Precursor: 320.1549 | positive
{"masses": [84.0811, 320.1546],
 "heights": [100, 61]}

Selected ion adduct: [M+H]+. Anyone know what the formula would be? C15H21N5OS. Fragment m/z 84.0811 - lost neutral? C10H12N4OS. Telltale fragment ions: 84.0811 = tetrahydropyridinium (piperidine type). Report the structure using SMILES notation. CC(CNC(=O)c1ncn(C2CCCNC2)n1)c1ccsc1. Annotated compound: 1-(piperidin-3-yl)-N-[2-(thiophen-3-yl)propyl]-1H-1,2,4-triazole-3-carboxamide. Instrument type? Bruker timsTOF Pro 2. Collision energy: 20 eV. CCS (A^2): 174.0.
